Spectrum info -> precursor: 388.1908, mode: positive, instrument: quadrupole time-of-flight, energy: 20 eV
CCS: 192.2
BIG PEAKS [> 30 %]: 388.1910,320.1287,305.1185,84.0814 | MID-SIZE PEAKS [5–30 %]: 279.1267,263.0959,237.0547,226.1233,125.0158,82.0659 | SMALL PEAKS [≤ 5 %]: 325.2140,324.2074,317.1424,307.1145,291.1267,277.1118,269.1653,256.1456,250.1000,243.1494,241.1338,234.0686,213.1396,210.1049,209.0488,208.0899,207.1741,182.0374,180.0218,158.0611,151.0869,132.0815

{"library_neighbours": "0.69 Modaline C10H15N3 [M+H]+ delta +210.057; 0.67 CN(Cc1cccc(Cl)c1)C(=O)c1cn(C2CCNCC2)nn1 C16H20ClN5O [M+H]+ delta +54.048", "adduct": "[M+H]+", "formula": "C20H26ClN5O", "smiles": "c1(CN(C(=O)c2cn(C3CCNCC3)nn2)C2CCCC2)ccccc1Cl"}
